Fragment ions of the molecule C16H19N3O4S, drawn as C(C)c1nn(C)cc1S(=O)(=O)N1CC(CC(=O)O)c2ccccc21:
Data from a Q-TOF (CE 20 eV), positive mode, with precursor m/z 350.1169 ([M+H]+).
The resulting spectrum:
[118.066, 9] "C8H8N+"
[130.066, 5] "C9H8N+"
[160.077, 3] "C10H10NO+"
[173.039, 5]
[176.072, 5] "C10H10NO2+"
[177.079, 100] "C10H11NO2+"
[290.097, 8] "C14H16N3O2S+"
[350.118, 9] "C16H20N3O4S+"
